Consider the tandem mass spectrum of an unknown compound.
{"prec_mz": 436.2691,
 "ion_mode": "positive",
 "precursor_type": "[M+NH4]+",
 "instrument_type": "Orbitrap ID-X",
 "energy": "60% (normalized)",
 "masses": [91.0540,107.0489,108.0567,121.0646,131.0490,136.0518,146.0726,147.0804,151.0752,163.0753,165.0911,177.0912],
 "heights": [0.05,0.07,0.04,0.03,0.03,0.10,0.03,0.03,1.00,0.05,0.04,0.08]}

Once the [M+NH4]+ adduct is accounted for, M = 436.2691 - 18.0338 = 418.2353 Da.
Neutral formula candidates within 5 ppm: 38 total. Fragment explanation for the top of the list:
C24H34O6 -0.6 ppm, 100%
C25H35FO2S +2.6 ppm, 100%
C25H30N4O2 -3.8 ppm, 100%
Coverage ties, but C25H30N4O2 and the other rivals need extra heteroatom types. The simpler C24H34O6 is right (-0.6 ppm; RDBE 8).
How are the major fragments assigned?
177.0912 C11H13O2+, loss of C13H25NO4
163.0753 C10H11O2+, loss of C14H27NO4
151.0752 C9H11O2+, loss of C15H27NO4
136.0518 C8H8O2+, loss of C16H30NO4
108.0567 C7H8O+, loss of C17H30NO5
107.0489 C7H7O+, loss of C17H31NO5; hydroxybenzyl
91.0540 C7H7+, loss of C17H31NO6; benzyl/tropylium
Compound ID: Phyllanthin; molecular formula C24H34O6; SMILES COc1ccc(CC(COC)C(COC)Cc2ccc(OC)c(OC)c2)cc1OC
Stereo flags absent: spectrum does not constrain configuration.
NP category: Shikimates and Phenylpropanoids; Lignans
Taxonomic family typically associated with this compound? Phyllanthaceae
